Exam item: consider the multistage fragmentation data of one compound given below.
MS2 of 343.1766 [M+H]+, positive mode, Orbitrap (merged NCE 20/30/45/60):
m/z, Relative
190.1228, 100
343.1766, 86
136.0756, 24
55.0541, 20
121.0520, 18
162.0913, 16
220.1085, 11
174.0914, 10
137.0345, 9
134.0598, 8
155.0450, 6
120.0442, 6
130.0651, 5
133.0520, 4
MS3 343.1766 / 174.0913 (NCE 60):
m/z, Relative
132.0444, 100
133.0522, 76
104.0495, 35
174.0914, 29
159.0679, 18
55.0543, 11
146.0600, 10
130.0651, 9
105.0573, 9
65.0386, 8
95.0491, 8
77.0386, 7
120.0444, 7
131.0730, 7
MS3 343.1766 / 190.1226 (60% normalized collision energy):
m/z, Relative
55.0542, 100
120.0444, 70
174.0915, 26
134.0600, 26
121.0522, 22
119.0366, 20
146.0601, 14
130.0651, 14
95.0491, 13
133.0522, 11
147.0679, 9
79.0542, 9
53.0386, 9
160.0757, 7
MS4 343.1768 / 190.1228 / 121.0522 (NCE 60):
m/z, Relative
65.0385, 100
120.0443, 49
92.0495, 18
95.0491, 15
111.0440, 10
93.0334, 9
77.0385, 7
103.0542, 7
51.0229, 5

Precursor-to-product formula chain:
C18H23N4O3+, minus C7H11N3O2 gives C11H12NO+
C18H23N4O3+, minus C6H7N3O2 gives C12H16NO+, minus C5H9 gives C7H7NO+
From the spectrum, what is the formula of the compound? C18H22N4O3. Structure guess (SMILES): COc1ccccc1N1CCC(NC(=O)c2ccc(=O)n(C)n2)CC1.
